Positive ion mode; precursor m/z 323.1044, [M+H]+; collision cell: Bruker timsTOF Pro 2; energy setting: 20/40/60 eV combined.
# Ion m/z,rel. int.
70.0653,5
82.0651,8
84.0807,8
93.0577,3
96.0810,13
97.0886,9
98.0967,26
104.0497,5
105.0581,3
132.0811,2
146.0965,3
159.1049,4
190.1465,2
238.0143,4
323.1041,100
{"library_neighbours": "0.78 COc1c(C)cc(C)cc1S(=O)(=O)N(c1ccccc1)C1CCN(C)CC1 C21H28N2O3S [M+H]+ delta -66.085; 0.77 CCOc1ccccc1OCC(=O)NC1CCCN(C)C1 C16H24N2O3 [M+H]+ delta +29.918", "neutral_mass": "322.0963", "candidate_formulas": "C17H19ClO4 (-0.2 ppm), C13H17F3N2O2S (+2.6 ppm), C18H14F4O (-3.0 ppm); 68 CHNOPSFCl formulas within 10 ppm", "formula": "C13H17F3N2O2S", "fragments": "98.0967 C6H12N+; 97.0886 C6H11N+; 96.0810 C6H10N+; 84.0807 C5H10N+; 82.0651 C5H8N+", "diagnostic_ions": "70.0653 = pyrrolinium (proline/pyrrolidine immonium)", "smiles": "CN1CCC(CNc2ccccc2S(=O)(=O)C(F)(F)F)C1"}
